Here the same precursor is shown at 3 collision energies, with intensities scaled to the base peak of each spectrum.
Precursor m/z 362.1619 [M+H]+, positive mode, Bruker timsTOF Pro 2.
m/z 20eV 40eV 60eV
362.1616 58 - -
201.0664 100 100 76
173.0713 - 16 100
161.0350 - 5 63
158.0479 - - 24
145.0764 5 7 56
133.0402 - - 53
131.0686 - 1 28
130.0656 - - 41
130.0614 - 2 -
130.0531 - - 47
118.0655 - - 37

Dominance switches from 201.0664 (C11H9N2O2+) to 173.0713 (C10H9N2O+) across the collision energy range.
Major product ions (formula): 201.0664 C11H9N2O2+; 173.0713 C10H9N2O+; 161.0350 C8H5N2O2+; 145.0764 C9H9N2+; 133.0402 C7H5N2O+; 130.0656 C9H8N+; 130.0531 C8H6N2+
State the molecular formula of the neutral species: C20H19N5O2
Structure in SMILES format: Cc1ccc2[nH]c(CNC(=O)c3ccc4c(c3)[nH]c(=O)n4C3CC3)nc2c1
